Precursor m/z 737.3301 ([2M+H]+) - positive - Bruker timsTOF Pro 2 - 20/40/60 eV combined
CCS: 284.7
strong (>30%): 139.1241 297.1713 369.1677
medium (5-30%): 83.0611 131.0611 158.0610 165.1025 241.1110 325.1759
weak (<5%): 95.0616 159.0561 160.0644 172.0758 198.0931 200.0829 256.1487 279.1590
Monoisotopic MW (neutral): 368.1597. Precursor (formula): C36H41N12O6+. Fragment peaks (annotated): 369.1677 C18H21N6O3+, 165.1025 C9H13N2O+, 139.1241 C8H15N2+. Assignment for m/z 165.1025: C9H13N2O+. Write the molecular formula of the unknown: C18H20N6O3. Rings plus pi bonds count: 12. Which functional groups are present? carboxylic acid; amide; benzene ring; pyrazole. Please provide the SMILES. Cn1nc(C(C)(C)C)cc1C(=O)Nc1cccc(-n2cc(C(=O)O)nn2)c1.
